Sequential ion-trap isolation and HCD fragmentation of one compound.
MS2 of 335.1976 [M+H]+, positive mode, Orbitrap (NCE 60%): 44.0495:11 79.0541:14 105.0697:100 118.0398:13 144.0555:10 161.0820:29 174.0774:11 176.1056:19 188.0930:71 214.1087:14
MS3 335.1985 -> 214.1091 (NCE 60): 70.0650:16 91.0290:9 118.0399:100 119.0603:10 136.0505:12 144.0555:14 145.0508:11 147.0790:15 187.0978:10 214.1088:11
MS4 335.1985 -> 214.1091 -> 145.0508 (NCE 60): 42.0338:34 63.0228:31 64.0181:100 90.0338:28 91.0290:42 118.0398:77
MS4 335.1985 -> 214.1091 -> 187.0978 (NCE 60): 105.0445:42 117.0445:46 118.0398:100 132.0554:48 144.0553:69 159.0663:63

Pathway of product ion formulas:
C19H23N6+ -(C8H11N)-> C11H12N5+ -(C4H7N)-> C7H5N4+
C19H23N6+ -(C8H11N)-> C11H12N5+ -(CHN)-> C10H11N4+
Formula	C19H22N6
Smiles	c1ccc(CCN2CCN(c3cc(-n4ccnc4)ncn3)CC2)cc1
